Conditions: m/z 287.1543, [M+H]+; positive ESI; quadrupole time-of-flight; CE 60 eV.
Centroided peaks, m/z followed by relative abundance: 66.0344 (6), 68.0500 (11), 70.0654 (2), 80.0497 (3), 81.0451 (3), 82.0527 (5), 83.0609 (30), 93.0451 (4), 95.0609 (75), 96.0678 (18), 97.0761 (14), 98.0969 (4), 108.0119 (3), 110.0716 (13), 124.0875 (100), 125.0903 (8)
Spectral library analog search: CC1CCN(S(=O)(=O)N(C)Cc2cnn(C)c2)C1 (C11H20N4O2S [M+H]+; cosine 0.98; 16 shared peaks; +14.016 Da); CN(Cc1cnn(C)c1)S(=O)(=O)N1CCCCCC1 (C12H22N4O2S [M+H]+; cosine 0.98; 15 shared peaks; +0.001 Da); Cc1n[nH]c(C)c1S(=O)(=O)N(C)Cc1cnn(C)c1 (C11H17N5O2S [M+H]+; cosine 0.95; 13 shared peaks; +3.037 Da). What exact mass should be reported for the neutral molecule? 286.1463. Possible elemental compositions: C12H22N4O2S (+2.4 ppm), C19H23Cl (-6.3 ppm), C14H23ClN2O2 (+7.8 ppm); 18 CHNOPSFCl formulas within 10 ppm. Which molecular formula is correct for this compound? C12H22N4O2S. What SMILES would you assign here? CC1CCCN(S(=O)(=O)N(C)Cc2cnn(C)c2)C1.
